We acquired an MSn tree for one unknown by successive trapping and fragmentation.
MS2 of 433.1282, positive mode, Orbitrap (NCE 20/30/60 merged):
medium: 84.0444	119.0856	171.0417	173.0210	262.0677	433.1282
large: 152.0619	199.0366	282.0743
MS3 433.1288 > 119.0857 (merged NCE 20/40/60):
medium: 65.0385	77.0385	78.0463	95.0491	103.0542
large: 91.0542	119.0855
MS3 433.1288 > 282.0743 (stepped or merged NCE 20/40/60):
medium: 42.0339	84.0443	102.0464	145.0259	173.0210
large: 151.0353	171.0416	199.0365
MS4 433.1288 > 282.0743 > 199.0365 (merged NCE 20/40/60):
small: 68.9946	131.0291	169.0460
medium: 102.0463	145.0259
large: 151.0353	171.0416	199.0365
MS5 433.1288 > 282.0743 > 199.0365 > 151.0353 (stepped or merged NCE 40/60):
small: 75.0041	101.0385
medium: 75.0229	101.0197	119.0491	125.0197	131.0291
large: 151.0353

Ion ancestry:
C21H17F4N4O2+ -(C7H6FN3)-> C14H11F3NO2+ -(C4H5NO)-> C10H6F3O+ -(CHFO)-> C9H5F2+
Adduct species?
[M+H]+
Candidate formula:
C21H16F4N4O2
What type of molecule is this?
Benzenoids > Benzene and substituted derivatives > Trifluoromethylbenzenes
Which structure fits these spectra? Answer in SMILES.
c1cc(C2CC(=O)NC(C)=C2C(=O)Nc2cc3cn[nH]c3cc2F)ccc1C(F)(F)F
